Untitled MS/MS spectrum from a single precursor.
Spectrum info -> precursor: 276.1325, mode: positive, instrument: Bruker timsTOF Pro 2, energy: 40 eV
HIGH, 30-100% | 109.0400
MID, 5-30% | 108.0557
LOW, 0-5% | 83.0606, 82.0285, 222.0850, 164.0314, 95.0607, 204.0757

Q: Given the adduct [M+H]+, what is the neutral mass? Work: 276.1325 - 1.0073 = 275.1252 Da.
formula_candidates=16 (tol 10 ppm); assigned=C12H16F3N3O; error=+2.5 ppm; rdbe=5
Peak-by-peak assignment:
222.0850 C8H11F3N3O+, loss of C4H6
109.0400 C5H5N2O+, loss of C7H12F3N
108.0557 C5H6N3+, loss of C7H11F3O
83.0606 C4H7N2+, loss of C8H10F3NO
Q: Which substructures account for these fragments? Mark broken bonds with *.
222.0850 *N(CCC(F)(F)F)C(=O)c1cnn(C)c1
109.0400 *C(=O)c1cnn(C)c1
83.0606 *c1cnn(C)c1
We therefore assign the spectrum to Cn1cc(C(=O)N(CCC(F)(F)F)C2CCC2)cn1, a compound of formula C12H16F3N3O.
